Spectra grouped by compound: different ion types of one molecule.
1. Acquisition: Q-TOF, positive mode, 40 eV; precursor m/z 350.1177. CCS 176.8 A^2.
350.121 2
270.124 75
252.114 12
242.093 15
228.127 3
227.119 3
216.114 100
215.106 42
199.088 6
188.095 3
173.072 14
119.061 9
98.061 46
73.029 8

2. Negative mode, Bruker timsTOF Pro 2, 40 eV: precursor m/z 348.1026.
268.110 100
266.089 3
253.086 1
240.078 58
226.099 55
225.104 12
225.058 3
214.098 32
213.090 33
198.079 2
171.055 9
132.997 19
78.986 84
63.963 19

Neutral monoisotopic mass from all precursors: 349.1104 from 350.1177 as [M+H]+, 349.1099 from 348.1026 as [M-H]-.
Formula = C16H19N3O4S
Fragments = from the [M+H]+ precursor, 270.124 C15H16N3O2+, 252.114 C15H14N3O+, 242.093 C13H12N3O2+, 216.114 C12H14N3O+, 173.072 C10H9N2O+
Smiles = CCc1cc(=O)[nH]c(-c2cccc(NC(=O)CCS(C)(=O)=O)c2)n1
Name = N-[3-(4-ethyl-6-oxo-1,6-dihydropyrimidin-2-yl)phenyl]-3-methanesulfonylpropanamide
